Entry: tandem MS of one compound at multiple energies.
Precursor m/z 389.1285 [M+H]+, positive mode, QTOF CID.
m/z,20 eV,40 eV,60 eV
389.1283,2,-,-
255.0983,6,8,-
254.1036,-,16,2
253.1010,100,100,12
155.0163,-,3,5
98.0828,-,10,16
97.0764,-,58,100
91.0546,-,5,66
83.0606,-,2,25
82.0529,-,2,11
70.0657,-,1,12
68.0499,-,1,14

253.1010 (C12H17N2O2S+) dominates at low energy and 97.0764 (C5H9N2+) at high energy.
FORMULA	C18H20N4O4S
SMILES	Cc1ccc(S(=O)(=O)N2CCN(Cc3nc(-c4ccco4)no3)CC2)cc1
NAME	1-{[3-(furan-2-yl)-1,2,4-oxadiazol-5-yl]methyl}-4-(4-methylbenzenesulfonyl)piperazine
